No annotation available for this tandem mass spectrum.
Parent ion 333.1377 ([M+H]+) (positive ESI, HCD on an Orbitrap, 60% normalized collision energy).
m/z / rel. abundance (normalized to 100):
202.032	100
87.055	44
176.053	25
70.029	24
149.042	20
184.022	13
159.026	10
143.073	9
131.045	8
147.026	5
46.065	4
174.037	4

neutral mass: 332.1307
precursor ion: C16H21N4O2S+
fragments: 202.032 C11H8NOS+, 176.053 C10H10NS+, 149.042 C9H9S+, 87.055 C3H7N2O+, 70.029 C3H4NO+
formula: C16H20N4O2S
rdbe: 9
groups: tertiary amine; urea; benzene ring; thiophene
smiles: CN(C)C(CNC(=O)N1CCNC1=O)c1csc2ccccc12
